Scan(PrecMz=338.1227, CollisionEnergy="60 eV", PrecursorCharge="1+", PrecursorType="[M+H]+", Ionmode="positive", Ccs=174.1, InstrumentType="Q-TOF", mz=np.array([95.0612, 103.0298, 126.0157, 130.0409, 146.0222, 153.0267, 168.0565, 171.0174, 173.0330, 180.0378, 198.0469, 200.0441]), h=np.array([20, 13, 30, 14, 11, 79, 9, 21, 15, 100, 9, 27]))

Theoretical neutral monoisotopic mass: 337.1150
Formula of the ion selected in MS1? C15H15F3N5O+
Which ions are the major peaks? 200.0441 C8H5F3N3+; 173.0330 C7H4F3N2+; 171.0174 C7H2F3N2+; 146.0222 C6H3F3N+
Formula: C15H14F3N5O
SMILES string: Cn1cc(C2OCCC2Nc2nc(C(F)(F)F)ccc2C#N)cn1
